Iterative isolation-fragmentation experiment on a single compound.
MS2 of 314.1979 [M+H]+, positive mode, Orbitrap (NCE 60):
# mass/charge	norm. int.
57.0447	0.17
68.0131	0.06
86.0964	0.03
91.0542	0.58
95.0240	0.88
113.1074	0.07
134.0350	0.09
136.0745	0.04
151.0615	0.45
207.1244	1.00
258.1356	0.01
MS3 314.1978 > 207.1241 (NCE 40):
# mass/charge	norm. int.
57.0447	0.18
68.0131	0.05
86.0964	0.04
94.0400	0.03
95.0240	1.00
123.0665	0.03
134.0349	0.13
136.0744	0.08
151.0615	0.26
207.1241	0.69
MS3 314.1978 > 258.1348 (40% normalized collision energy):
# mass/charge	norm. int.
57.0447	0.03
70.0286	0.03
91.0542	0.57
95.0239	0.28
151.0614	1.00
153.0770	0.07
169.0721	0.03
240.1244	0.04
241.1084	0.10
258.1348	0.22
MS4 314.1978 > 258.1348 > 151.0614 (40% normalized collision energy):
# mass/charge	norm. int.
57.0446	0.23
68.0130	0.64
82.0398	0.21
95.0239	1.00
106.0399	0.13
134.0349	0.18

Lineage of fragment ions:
C17H24N5O+ -(C7H9N)-> C10H15N4O+
C17H24N5O+ -(C4H8)-> C13H16N5O+ -(C7H9N)-> C6H7N4O+
Which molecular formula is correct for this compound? C17H23N5O. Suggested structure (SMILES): CCCCN(C)c1ncc(C(=O)NCc2ccccc2)c(N)n1. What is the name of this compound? 4-AMINO-N-BENZYL-2-[BUTYL(METHYL)AMINO]PYRIMIDINE-5-CARBOXAMIDE.
